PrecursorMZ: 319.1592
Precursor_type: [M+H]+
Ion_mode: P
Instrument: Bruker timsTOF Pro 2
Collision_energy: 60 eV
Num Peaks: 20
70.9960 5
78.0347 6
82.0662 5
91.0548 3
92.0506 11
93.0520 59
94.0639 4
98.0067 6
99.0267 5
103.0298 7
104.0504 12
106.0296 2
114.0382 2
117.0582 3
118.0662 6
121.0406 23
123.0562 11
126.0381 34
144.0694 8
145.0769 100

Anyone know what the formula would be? C16H22N4OS
From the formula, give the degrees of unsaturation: 8
Compound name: N-[(2-ethyl-1,3-thiazol-5-yl)methyl]-N-methyl-2-[(propan-2-yl)amino]pyridine-3-carboxamide
What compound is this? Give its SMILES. CCc1ncc(CN(C)C(=O)c2cccnc2NC(C)C)s1
